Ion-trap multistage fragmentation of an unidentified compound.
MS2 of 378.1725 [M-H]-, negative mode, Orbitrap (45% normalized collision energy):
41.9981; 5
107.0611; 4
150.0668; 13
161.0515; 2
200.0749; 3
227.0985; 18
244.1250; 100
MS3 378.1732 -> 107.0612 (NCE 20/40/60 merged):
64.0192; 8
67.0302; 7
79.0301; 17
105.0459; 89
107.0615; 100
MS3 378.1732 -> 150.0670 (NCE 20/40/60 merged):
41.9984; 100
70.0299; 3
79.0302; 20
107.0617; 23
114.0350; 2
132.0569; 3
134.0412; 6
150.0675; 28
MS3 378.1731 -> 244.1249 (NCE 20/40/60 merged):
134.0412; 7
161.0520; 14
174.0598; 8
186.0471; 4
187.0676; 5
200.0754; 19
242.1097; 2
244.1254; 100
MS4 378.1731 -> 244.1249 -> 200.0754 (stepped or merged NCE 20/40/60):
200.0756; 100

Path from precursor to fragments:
C21H21FN5O- -(C15H14FN3O)-> C6H7N2-
C21H21FN5O- -(C14H13FN2)-> C7H8N3O-
C21H21FN5O- -(C7H6N2O)-> C14H15FN3- -(C2H6N)-> C12H9FN2-
{"formula": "C21H22FN5O", "smiles": "O=C(CCc1cncnc1)N1CCCCC1c1ncc(-c2cccc(F)c2)[nH]1", "name": "1-{2-[4-(3-fluorophenyl)-1H-imidazol-2-yl]piperidin-1-yl}-3-(pyrimidin-5-yl)propan-1-one"}
